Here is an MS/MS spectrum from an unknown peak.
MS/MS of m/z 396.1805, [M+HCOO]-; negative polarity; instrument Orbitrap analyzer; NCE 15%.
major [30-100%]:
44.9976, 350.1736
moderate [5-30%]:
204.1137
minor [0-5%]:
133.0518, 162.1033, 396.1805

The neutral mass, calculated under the [M+HCOO]- assumption, is 396.1805 - 44.9982 = 351.1823 Da.
5 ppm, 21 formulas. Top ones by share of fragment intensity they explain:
C16H26N5O2P -0.3 ppm, 100%
C15H22FN7O2 +1.1 ppm, 100%
C18H21N7O +4.4 ppm, 100%
Tie-break: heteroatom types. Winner C18H21N7O (+4.4 ppm, RDBE 12); runner-up C16H26N5O2P needs more element kinds.
Assign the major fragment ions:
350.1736 C18H20N7O-, loss of formic acid from the adduct (CH2O2)
204.1137 C11H14N3O-, loss of C8H8N4O2
Which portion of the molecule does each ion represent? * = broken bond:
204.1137 *CC(=O)N1CCN(c2ccccn2)CC1
The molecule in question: 3-({IMIDAZO[1,2-A]PYRAZIN-3-YL}AMINO)-1-[4-(PYRIDIN-2-YL)PIPERAZIN-1-YL]PROPAN-1-ONE (C18H21N7O), SMILES O=C(CCNc1cnc2cnccn12)N1CCN(c2ccccn2)CC1.
